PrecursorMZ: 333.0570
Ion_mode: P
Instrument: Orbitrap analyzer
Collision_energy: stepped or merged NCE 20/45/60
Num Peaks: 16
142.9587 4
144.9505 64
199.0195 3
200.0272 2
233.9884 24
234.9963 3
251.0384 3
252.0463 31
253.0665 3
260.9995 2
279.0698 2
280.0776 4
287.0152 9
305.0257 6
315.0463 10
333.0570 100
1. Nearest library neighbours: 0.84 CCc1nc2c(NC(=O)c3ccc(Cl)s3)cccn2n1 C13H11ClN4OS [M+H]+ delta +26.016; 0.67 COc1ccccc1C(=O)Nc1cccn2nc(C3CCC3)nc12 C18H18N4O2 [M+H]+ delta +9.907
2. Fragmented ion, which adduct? [M+H]+
3. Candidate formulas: C15H13ClN4OS (-0.4 ppm), C8H4F4N10O (-2.5 ppm), C13H17O6PS (+4.1 ppm); 50 CHNOPSFCl formulas within 5 ppm
4. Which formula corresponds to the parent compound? C15H13ClN4OS
5. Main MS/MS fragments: 315.0463 C15H12ClN4S+; 305.0257 C13H10ClN4OS+; 287.0152 C13H8ClN4S+; 280.0776 C15H12N4S+; 144.9505 C5H2ClOS+; 142.9587 C5H2ClNS+
6. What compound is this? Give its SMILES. O=C(Nc1cccn2c(C3CCC3)nnc12)c1ccc(Cl)s1
7. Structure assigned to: 5-CHLORO-N-{3-CYCLOBUTYL-[1,2,4]TRIAZOLO[4,3-A]PYRIDIN-8-YL}THIOPHENE-2-CARBOXAMIDE
